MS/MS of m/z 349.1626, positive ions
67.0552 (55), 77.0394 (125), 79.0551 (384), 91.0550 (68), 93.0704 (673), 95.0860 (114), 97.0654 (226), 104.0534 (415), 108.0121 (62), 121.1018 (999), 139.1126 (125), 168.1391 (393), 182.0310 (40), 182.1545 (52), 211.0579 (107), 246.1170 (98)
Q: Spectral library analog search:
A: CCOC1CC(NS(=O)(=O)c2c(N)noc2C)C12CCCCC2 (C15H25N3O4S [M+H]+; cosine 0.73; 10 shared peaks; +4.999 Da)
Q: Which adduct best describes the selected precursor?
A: [M+H]+
Q: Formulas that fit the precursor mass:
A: C16H16N10 (-1.8 ppm), C14H24F4O5 (-1.9 ppm), C15H28N2O3S2 (+3.4 ppm), C15H28F4S2 (-4.4 ppm); 61 CHNOPSFCl formulas within 10 ppm
Q: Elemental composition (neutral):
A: C15H28N2O3S2
Q: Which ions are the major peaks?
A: 121.1018 C9H13+, 104.0534 C4H10NS+, 93.0704 C7H9+
Q: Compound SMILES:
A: O=S(=O)(CCNC1CCC2(CCCO2)CC1)N1CCSCC1
Q: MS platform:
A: Bruker timsTOF Pro 2
Q: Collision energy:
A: 40 eV
Q: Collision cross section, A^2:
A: 183.1
